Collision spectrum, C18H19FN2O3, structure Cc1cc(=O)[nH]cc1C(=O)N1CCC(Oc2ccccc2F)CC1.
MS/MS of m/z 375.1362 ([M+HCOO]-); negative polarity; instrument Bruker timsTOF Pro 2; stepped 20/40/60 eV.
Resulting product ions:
111.0250	79	C6H4FO-
163.0508	9	C8H7N2O2-
217.0979	25	C12H13N2O2-
329.1304	100	C18H18FN2O3-
